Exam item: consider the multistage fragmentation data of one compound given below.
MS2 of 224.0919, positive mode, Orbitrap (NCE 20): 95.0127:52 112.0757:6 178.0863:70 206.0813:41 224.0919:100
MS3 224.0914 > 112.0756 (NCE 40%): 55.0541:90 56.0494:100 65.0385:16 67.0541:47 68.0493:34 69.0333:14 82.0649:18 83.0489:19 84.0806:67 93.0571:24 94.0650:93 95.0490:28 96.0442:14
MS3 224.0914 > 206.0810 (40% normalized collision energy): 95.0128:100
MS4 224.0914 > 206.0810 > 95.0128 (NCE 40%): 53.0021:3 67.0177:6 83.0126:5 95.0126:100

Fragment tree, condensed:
C11H14NO4+ -(C5H4O3)-> C6H10NO+
C11H14NO4+ -(H2O)-> C11H12NO3+ -(C6H9NO)-> C5H3O2+
ADDUCT: [M+H]+
FORMULA: C11H13NO4
SMILES: O=C(O)C1CCN(C(=O)c2ccco2)CC1
